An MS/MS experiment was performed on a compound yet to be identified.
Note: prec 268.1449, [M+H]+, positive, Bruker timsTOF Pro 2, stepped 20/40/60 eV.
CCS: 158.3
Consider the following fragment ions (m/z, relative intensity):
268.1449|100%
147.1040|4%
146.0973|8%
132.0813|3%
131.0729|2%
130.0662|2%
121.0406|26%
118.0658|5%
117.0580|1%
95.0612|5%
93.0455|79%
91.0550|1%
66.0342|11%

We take [M+H]+, so the intact neutral weighs 268.1449 - 1.0073 = 267.1376 Da.
12 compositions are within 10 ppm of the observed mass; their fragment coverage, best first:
C16H17N3O +1.7 ppm, 100%
C13H18FN3O2 -2.6 ppm, 100%
C9H14FN9 +7.5 ppm, 82%
C8H19ClFN7 +0.7 ppm, 31%
C14H22NO2P -4.5 ppm, 25%
Tie-break: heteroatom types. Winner C16H17N3O (+1.7 ppm, RDBE 10); runner-up C13H18FN3O2 needs more element kinds.
Explained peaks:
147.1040 C10H13N+, loss of C6H5N2O
146.0973 C10H12N+, loss of C6H6N2O
121.0406 C6H5N2O+, loss of C10H13N
118.0658 C8H8N+, loss of C8H10N2O
95.0612 C5H7N2+, loss of C11H11NO
93.0455 C5H5N2+, loss of C11H13NO
66.0342 C4H4N+, loss of C12H14N2O
Annotated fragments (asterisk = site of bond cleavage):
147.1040 *N1CCCCc2ccccc21
146.0973 *N1CCCCc2ccccc21
121.0406 *C(=O)c1cnc(C)cn1
95.0612 *c1cnc(C)cn1
It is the C16H17N3O compound drawn as Cc1cnc(C(=O)N2CCCCc3ccccc32)cn1.
